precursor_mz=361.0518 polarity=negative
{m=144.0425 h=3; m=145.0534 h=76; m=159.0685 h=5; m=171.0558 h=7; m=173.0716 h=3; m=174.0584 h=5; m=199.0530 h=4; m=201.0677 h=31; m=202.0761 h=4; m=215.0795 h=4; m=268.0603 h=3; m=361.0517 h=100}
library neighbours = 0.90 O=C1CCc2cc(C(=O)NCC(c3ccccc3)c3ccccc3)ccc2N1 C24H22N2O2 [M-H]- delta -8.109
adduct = [M-H]-
formula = C18H16Cl2N2O2
smiles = CN(Cc1ccc(Cl)cc1Cl)C(=O)c1ccc2c(c1)CCC(=O)N2
instrument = Bruker timsTOF Pro 2
collision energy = stepped 20/40/60 eV
ccs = 193.1
